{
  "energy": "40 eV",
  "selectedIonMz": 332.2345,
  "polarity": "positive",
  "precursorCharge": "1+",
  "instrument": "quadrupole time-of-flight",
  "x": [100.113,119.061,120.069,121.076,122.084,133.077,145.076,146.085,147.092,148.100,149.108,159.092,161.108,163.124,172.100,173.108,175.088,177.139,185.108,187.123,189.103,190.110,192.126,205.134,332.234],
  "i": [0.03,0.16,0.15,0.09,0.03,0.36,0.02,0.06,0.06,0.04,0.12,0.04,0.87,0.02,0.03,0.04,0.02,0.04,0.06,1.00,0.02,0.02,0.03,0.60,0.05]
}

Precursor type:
[M+H]+
Product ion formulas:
205.134 C12H17N2O+, 187.123 C12H15N2+, 161.108 C10H13N2+, 133.077 C8H9N2+, 119.061 C7H7N2+
Anyone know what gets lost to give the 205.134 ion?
C7H13NO
Candidate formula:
C19H29N3O2
IHD?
7
Annotation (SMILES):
CC1CCCCN1C(=O)CNc1ccccc1N1CCC(O)CC1
